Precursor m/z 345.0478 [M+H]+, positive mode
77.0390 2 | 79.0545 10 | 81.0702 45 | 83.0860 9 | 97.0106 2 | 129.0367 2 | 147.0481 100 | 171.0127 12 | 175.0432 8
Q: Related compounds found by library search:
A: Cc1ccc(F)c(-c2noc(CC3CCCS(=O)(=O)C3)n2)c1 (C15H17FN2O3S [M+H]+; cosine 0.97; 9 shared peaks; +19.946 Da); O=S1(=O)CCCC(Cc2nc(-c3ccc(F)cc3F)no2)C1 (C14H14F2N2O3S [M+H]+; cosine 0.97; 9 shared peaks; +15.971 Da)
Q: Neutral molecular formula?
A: C14H14ClFN2O3S
Q: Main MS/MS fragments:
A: 171.0127 C7H5ClFN2+, 147.0481 C6H11O2S+, 83.0860 C6H11+, 81.0702 C6H9+
Q: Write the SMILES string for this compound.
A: O=S1(=O)CCCC(Cc2nc(-c3ccc(Cl)cc3F)no2)C1
Q: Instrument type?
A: Bruker timsTOF Pro 2
Q: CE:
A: 40 eV
Q: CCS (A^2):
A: 171.4
